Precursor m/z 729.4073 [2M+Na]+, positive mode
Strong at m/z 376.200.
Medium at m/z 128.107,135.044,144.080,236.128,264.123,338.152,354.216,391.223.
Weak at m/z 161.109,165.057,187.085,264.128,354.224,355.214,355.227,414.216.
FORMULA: C21H27N3O2
PRECURSOR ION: C42H54N6NaO4+
FRAGMENTS: 376.200 C21H27N3NaO2+; 135.044 C8H7O2+; 128.107 C7H14NO+
GROUPS: amide, benzene ring, pyrazole
SMILES: c1cccc2c1CCCN(C(=O)C1CCOC1c1cnn(C(C)C)c1)C2
INSTRUMENT: Bruker timsTOF Pro 2
COLLISION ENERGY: 20/40/60 eV combined
CCS: 272.5
